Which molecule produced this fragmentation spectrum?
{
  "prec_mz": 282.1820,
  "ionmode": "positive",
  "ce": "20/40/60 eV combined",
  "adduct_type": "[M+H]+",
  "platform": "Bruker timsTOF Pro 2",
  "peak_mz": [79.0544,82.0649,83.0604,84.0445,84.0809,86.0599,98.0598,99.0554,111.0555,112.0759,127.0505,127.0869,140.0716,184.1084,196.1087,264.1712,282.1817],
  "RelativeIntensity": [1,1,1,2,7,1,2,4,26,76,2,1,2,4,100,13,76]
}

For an [M+H]+ ion, the uncharged species has mass 282.1820 - 1.0073 = 281.1747 Da.
There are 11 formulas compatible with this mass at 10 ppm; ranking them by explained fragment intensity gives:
C14H23N3O3 +2.8 ppm, 98%
C8H24N7O2P +6.5 ppm, 80%
C9H24ClN7O +5.8 ppm, 45%
C12H20FN7 -6.0 ppm, 4%
Fragment-based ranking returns C14H23N3O3; error = +2.8 ppm, RDBE = 5.
So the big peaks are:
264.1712 C14H22N3O2+, loss of water (H2O)
196.1087 C9H14N3O2+, loss of C5H10O
184.1084 C8H14N3O2+, loss of C6H10O
112.0759 C6H10NO+, loss of C8H14N2O2
111.0555 C5H7N2O+, loss of C9H17NO2
99.0554 C4H7N2O+, loss of C10H17NO2
84.0809 C5H10N+, loss of C9H14N2O3
Rough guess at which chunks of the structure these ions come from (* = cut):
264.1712 *C1(CCN2CC(C)OC(c3nnc(C)o3)C2)CCC1
196.1087 *CN1CC(C)OC(c2nnc(C)o2)C1
184.1084 *N1CC(C)OC(c2nnc(C)o2)C1
111.0555 *CC(*)c1nnc(C)o1
We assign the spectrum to 1-{2-[(2R,6R)-2-methyl-6-(5-methyl-1,3,4-oxadiazol-2-yl)morpholin-4-yl]ethyl}cyclobutan-1-ol, formula C14H23N3O3, SMILES Cc1nnc(C2CN(CCC3(O)CCC3)CC(C)O2)o1.
